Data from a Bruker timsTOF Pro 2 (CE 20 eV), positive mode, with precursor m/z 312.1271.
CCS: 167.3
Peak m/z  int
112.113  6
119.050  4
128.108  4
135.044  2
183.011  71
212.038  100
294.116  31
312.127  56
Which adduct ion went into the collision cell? [M+H]+. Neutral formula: C15H21NO4S. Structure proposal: CCC1(O)CCN(S(=O)(=O)c2cccc3c2OCC3)CC1.
